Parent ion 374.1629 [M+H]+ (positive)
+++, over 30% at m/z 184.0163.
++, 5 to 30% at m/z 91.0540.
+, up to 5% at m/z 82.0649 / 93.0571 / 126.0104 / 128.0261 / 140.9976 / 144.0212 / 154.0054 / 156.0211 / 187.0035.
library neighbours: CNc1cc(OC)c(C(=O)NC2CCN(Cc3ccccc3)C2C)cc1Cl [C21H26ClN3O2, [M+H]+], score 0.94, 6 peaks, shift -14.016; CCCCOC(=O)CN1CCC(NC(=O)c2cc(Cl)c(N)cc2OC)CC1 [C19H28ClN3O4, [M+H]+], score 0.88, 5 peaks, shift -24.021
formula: C20H24ClN3O2
fragments: 184.0163 C8H7ClNO2+; 91.0540 C7H7+
class: Piperidines / Benzylpiperidines
smiles: COc1cc(N)c(Cl)cc1C(=O)NC1CCN(Cc2ccccc2)CC1
name: Clebopride
instrument: Orbitrap ID-X
collision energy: NCE 60%
